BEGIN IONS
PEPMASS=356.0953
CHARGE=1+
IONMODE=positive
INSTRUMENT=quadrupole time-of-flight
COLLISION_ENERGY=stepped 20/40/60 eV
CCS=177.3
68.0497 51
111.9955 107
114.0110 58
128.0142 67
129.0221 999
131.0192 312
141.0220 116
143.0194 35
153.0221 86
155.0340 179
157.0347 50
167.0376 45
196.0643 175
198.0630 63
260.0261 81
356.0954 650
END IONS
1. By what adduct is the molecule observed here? [M+H]+
2. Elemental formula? C14H18ClN5O2S
3. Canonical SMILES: Cc1cnn(C)c1S(=O)(=O)N1CCN(c2ccc(Cl)cn2)CC1
4. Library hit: 1-(5-chloropyridin-2-yl)-4-[(1,4-dimethyl-1H-pyrazol-5-yl)sulfonyl]piperazine
